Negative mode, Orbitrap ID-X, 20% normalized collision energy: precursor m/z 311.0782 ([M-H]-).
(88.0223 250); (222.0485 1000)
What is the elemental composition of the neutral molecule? C13H14F2N4OS
Assigned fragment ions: 222.0485 C10H6F2N3O-, 88.0223 C3H6NS-
Structure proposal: CC(C(N)=S)C(O)(Cn1cncn1)c1cc(F)ccc1F
